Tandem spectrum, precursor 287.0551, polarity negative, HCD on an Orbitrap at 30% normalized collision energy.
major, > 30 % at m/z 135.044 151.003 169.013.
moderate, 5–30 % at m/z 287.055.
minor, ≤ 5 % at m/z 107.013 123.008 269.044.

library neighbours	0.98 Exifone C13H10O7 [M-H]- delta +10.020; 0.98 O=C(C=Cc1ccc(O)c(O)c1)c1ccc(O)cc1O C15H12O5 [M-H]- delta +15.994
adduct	[M-H]-
formula	C15H12O6
class	Phenylpropanoids and polyketides > Flavonoids
smiles	O=C1CC(c2ccc(O)c(O)c2)Oc2c1ccc(O)c2O
name	Isookanin
main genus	Acacia
